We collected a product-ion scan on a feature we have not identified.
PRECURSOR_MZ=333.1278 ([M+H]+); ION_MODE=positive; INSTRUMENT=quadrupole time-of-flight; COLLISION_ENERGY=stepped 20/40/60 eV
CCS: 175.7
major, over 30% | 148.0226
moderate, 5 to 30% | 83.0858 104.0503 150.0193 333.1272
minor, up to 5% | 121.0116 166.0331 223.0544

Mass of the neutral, [M+H]+ basis: 333.1278 - 1.0073 = 332.1205 Da
With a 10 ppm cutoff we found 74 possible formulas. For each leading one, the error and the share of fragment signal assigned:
C14H21FN2O4S -0.2 ppm, 100%
C10H20N8OS2 +1.1 ppm, 96%
C17H20N2O3S +3.2 ppm, 100%
C15H22F2N2S2 +3.8 ppm, 95%
Tied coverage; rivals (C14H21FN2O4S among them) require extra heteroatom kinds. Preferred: C17H20N2O3S, +3.2 ppm, RDBE 9.
With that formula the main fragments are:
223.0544 C10H11N2O2S+, loss of C7H10O
166.0331 C8H8NOS+, loss of C9H13NO2
148.0226 C8H6NS+, loss of C9H15NO3
104.0503 C7H6N+, loss of C10H15NO3S
83.0858 C6H11+, loss of C11H10N2O3S
Fragment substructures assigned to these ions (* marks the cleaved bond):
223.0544 *NCC(=O)OCc1nc2ccccc2s1
166.0331 *OCc1nc2ccccc2s1
148.0226 *Cc1nc2ccccc2s1
83.0858 *C1CCCCC1
Result: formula C17H20N2O3S, SMILES O=C(CNC(=O)C1CCCCC1)OCc1nc2ccccc2s1
